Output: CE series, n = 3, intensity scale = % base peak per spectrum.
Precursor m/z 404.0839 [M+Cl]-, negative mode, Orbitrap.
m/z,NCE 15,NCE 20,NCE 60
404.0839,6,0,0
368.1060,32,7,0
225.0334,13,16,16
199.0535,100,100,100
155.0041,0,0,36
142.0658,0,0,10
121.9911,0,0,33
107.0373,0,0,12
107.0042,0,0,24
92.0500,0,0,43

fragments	368.1060 C19H18N3O3S-; 225.0334 C9H9N2O3S-; 107.0042 C2H5NO2S-; 92.0500 C6H6N-
formula	C19H19N3O3S
smiles	CCNS(=O)(=O)c1ccc(NC(=O)Nc2cccc3ccccc23)cc1
name	N-ethyl-4-[(naphthalen-1-ylcarbamoyl)amino]benzenesulfonamide
